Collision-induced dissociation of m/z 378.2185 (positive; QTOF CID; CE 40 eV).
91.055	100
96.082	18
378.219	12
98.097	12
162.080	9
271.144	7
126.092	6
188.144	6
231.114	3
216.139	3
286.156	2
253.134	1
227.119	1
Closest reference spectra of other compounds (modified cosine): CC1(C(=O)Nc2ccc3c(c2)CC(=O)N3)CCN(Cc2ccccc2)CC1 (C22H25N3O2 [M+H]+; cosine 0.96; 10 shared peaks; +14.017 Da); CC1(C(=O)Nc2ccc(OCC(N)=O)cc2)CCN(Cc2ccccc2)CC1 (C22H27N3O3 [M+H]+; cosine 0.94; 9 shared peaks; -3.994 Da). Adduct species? [M+H]+. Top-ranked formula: C23H27N3O2. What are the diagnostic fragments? 91.055 = benzyl/tropylium. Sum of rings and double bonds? 12. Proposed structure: CC1(C(=O)Nc2ccc3c(c2)CCC(=O)N3)CCN(Cc2ccccc2)CC1.
